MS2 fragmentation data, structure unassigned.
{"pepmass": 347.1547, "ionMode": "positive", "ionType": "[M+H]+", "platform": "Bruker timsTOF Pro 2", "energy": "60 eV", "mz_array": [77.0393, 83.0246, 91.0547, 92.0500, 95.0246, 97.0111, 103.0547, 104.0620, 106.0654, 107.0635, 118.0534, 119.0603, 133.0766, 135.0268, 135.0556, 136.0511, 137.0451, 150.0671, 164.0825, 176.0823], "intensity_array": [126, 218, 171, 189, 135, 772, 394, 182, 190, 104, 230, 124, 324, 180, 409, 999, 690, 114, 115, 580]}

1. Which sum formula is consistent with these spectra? C17H22N4O2S
2. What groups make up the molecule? urea; pyrrolidine; thiophene; pyrazole
3. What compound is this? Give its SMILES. Cn1nc(C2CCCO2)cc1NC(=O)N1CCCC1c1cccs1
